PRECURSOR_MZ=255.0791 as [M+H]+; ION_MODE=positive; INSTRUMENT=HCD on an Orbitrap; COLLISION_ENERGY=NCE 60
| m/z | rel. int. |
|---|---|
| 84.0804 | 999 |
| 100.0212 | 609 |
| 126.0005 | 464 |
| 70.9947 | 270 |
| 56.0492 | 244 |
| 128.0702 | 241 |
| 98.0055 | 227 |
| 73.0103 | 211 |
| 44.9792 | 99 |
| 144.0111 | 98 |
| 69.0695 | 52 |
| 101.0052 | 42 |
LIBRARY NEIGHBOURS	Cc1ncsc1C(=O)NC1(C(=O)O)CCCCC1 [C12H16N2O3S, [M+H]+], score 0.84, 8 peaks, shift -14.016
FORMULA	C11H14N2O3S
FRAGMENTS	128.0702 C6H10NO2+; 126.0005 C5H4NOS+; 100.0212 C4H6NS+; 98.0055 C4H4NS+; 84.0804 C5H10N+; 69.0695 C5H9+; 56.0492 C3H6N+
DIAGNOSTIC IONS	84.0804 = tetrahydropyridinium (piperidine type)
SMILES	Cc1ncsc1C(=O)N1CCCCC1C(=O)O
